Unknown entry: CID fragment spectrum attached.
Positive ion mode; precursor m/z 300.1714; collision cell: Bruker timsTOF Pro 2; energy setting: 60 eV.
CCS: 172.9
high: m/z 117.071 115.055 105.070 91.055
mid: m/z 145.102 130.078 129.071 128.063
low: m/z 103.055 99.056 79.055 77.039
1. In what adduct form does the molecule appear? [M+H]+
2. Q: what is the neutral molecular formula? C17H21N3O2
3. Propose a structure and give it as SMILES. CCc1nnc(CNC(=O)C2(c3ccccc3C)CCC2)o1
